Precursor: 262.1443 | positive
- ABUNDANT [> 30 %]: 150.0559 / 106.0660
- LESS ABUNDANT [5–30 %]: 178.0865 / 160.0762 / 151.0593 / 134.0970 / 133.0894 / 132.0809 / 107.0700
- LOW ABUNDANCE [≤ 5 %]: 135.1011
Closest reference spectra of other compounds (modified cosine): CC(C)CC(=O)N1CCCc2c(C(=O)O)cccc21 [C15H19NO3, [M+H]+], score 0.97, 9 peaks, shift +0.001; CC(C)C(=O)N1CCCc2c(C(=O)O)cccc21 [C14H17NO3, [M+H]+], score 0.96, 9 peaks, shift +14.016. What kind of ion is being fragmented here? [M+H]+. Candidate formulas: C15H19NO3 (+2.0 ppm), C13H21F2NS (+2.9 ppm), C10H20ClN5O (+5.3 ppm), C10H19F4NO2 (+7.0 ppm), C8H16FN7O2 (+7.9 ppm); 9 CHNOPSFCl formulas within 10 ppm. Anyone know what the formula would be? C15H19NO3. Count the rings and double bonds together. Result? 7. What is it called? 1-(2-methylbutanoyl)-1,2,3,4-tetrahydroquinoline-5-carboxylic acid. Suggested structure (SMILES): CCC(C)C(=O)N1CCCc2c(C(=O)O)cccc21. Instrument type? Bruker timsTOF Pro 2. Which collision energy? 40 eV. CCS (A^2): 159.2.
